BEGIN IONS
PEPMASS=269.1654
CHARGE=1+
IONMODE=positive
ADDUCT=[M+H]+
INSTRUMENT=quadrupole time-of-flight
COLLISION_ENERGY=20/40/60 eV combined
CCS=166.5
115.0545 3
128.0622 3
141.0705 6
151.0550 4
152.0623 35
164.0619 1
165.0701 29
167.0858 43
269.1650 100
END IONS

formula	C17H20N2O
smiles	c12ccccc1cccc2C1CC1NC(=O)CN(C)C
